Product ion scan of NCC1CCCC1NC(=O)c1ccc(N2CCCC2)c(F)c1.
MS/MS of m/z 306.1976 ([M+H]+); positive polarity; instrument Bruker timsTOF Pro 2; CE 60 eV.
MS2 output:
>30%: [122.0407 164.0878 192.0828]
5-30%: [95.0298 109.0453 115.0548 116.0507 135.0485 136.0569 144.0814 149.0638 150.0360 162.0720 163.0799]
<5%: [89.0389 102.0342 110.0404 117.0707 143.0734 148.0563]
